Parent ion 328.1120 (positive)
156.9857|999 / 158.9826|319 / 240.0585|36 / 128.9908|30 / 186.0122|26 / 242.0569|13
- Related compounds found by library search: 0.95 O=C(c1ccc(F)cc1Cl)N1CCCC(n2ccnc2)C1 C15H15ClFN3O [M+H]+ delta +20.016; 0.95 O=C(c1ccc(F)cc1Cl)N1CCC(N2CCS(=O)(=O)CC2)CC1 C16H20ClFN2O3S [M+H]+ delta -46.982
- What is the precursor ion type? [M+H]+
- Which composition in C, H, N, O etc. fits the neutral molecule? C16H19ClFNO3
- What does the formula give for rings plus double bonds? 7
- Please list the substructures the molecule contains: amide, benzene ring, piperidine, aryl fluoride, aryl chloride
- Assigned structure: O=C(c1c(F)cccc1Cl)N1CCC(OC2CCOC2)CC1
- MS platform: Bruker timsTOF Pro 2
- CE: 40 eV
- Collision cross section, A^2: 173.0
